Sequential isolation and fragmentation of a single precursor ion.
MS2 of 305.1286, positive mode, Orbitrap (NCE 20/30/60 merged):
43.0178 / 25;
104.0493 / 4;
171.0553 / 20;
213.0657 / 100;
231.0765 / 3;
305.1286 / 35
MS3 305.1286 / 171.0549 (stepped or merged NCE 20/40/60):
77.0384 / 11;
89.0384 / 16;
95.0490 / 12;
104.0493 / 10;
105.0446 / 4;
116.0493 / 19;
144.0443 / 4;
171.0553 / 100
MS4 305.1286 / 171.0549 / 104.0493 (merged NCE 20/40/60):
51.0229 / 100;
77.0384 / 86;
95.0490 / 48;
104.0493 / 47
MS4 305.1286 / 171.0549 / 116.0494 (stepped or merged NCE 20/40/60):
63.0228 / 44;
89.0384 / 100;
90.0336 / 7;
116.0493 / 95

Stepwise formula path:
C19H17N2O2+, minus C9H10O gives C10H7N2O+, minus C2HNO gives C8H6N+
- How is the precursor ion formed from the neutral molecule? [M+H]+
- Identify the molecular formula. C19H16N2O2
- Structure, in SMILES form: CC(=O)c1nn(-c2ccccc2)cc1C(=O)c1ccc(C)cc1
